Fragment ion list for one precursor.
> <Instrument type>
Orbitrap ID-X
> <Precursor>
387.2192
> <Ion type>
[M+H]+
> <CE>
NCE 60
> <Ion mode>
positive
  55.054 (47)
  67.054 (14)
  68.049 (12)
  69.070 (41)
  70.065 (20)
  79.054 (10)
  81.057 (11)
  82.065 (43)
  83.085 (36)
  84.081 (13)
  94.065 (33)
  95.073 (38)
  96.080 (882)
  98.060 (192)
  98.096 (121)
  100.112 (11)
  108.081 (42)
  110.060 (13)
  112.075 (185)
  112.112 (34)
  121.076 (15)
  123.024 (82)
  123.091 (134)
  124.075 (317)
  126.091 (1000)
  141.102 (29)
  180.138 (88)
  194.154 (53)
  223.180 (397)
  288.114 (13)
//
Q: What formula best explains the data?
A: C21H27FN4O2
Q: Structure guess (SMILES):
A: O=C(NC1CCCCC1)C1CCN(Cc2noc(-c3ccc(F)cc3)n2)CC1
